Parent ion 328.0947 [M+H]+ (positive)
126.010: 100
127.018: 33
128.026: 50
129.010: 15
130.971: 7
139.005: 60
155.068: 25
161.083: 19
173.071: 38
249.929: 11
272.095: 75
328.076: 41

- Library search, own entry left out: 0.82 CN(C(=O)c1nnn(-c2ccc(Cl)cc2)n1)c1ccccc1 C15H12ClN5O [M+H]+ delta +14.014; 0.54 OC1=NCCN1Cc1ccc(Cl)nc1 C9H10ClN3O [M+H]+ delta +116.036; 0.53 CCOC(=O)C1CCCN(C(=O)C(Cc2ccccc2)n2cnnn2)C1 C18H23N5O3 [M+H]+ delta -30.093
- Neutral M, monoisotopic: 327.0887
- Anyone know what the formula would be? C16H14ClN5O
- What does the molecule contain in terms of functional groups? amide; benzene ring; aryl chloride
- 2D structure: Cc1cccc(NC(=O)c2nnn(-c3ccc(Cl)cc3)n2)c1C
- Instrument: Orbitrap ID-X
- CE: NCE 20%
